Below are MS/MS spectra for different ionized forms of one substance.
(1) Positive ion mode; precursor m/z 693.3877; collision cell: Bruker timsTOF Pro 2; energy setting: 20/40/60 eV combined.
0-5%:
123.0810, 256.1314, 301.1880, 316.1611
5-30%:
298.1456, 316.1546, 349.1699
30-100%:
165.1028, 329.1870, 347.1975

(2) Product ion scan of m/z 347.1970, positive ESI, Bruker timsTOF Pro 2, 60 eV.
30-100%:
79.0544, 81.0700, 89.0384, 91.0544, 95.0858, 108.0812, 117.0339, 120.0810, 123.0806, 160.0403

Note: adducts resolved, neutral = 346.1902 from 693.3877 as [2M+H]+, 346.1897 from 347.1970 as [M+H]+.
1. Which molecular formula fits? C19H26N2O4
2. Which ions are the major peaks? from the [M+H]+ precursor, 120.0810 C8H10N+; 117.0339 C8H5O+; 108.0812 C7H10N+; 95.0858 C7H11+; 91.0544 C7H7+
3. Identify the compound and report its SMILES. CNC(=O)c1ccc(C)c(NC(=O)CC2(CC(=O)O)CCCCC2)c1
4. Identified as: 2-[1-({[2-methyl-5-(methylcarbamoyl)phenyl]carbamoyl}methyl)cyclohexyl]acetic acid
